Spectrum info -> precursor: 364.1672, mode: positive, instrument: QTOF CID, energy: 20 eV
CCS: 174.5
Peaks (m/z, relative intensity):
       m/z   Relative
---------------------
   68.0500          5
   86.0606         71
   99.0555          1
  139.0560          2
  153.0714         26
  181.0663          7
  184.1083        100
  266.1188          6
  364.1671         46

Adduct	[M+H]+
Formula	C18H22FN3O4
Smiles	CCc1noc(C2CC(O)CN2C(=O)CCc2cccc(OC)c2F)n1
